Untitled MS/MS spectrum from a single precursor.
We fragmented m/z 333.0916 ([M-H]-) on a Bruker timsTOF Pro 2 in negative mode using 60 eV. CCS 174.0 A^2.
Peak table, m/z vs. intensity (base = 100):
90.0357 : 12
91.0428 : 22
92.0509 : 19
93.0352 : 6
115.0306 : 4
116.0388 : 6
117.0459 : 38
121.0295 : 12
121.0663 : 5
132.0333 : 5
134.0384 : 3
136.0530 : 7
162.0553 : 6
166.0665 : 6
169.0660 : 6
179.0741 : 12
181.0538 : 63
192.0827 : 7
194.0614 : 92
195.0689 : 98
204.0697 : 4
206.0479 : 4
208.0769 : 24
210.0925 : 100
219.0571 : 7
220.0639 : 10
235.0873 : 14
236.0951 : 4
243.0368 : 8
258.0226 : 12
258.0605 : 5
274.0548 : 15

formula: C16H18N2O4S
groups: amide, methoxy, aniline nitrogen, sulfonamide, benzene ring
smiles: CCc1ccc(OC)c(S(=O)(=O)Nc2ccccc2C(N)=O)c1
